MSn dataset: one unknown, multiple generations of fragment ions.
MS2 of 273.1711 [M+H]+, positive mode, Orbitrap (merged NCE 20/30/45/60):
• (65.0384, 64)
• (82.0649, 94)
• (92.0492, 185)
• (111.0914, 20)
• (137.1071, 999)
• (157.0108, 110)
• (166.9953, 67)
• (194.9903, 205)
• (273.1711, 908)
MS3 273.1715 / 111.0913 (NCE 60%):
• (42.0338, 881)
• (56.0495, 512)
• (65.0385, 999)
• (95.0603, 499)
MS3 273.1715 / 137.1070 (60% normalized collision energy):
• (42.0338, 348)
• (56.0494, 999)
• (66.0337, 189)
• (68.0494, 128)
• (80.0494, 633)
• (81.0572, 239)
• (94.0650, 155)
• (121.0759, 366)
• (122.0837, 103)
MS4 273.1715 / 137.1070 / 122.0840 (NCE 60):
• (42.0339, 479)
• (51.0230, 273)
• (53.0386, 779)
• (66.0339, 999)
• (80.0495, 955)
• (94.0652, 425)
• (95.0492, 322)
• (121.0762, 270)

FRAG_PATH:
C15H21N4O+, minus C9H10N2O gives C6H11N2+
C15H21N4O+, minus C7H8N2O gives C8H13N2+, minus CH3 gives C7H10N2+
Formula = C15H20N4O
Smiles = c1ccncc1CNC(=O)C(C)c1c(C)nn(C)c1C
